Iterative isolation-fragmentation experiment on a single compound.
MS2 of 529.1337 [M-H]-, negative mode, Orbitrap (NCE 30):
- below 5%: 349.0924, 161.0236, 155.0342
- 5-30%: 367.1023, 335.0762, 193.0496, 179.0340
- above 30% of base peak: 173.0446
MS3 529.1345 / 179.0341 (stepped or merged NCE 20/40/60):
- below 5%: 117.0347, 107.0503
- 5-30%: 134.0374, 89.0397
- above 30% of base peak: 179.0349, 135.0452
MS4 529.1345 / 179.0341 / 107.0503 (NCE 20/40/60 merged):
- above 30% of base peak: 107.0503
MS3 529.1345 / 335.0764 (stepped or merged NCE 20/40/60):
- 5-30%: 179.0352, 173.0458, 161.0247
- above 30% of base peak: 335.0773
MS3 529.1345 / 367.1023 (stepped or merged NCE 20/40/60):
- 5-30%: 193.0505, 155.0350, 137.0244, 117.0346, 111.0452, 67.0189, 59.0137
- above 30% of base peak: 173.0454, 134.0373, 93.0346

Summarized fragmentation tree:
C26H25O12-, minus C17H18O8 gives C9H7O4-, minus C2O3 gives C7H7O-
C26H25O12-, minus C10H10O4 gives C16H15O8-
C26H25O12-, minus C9H6O3 gives C17H19O9-
Elemental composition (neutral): C26H26O12
Biosynthetic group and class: Shikimates and Phenylpropanoids > Phenylpropanoids (C6-C3) > Cinnamic acids and derivatives
Structure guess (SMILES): COc1cc(C=CC(=O)OC2CC(O)(C(=O)O)CC(O)C2OC(=O)C=Cc2ccc(O)c(O)c2)ccc1O
Library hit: 4-Caffeoyl-5-feruloylquinic acid
Source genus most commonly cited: Coffea
